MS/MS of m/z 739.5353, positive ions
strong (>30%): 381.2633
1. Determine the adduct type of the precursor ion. [2M+Na]+
2. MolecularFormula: C21H34N4O
3. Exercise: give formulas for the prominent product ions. 381.2633 C21H34N4NaO+
4. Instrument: Bruker timsTOF Pro 2
5. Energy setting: 60 eV
6. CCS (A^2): 269.2
